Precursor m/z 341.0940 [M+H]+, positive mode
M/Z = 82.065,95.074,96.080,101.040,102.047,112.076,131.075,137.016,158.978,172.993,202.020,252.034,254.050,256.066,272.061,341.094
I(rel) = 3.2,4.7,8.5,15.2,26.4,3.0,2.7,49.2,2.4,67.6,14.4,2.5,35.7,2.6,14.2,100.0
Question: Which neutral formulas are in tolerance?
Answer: C15H18Cl2N4O (+2.8 ppm), C10H17FN4O6S (+4.2 ppm), C12H21ClF4O2S (-5.8 ppm), C8H15Cl2FN10 (+7.3 ppm), C17H16F3O2P (+8.0 ppm); 102 CHNOPSFCl formulas within 10 ppm
Question: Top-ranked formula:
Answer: C15H18Cl2N4O
Question: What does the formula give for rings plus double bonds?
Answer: 8
Question: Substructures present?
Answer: alcohol; tertiary amine; benzene ring; pyrrolidine; aryl chloride
Question: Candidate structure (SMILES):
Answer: n1nccn1CC1(O)CCN(CCc2cc(Cl)cc(Cl)c2)C1
Question: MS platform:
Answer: Bruker timsTOF Pro 2
Question: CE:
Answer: stepped 20/40/60 eV
Question: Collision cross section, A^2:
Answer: 232.3
